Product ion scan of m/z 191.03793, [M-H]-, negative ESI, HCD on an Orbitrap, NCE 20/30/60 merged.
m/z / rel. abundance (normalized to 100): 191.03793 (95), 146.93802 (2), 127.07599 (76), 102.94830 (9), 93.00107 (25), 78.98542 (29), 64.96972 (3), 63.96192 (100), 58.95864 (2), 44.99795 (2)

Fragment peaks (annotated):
127.07599 C7H11O2-, 93.00107 C2H5O2S-, 78.98542 CH3O2S-, 63.96192 O2S-
Formula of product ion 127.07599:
C7H11O2-
Q: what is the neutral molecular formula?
C7H12O4S
RDBE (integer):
2
Which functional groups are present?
carboxylic acid
Proposed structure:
CC1CC(C(=O)O)CCS1(=O)=O
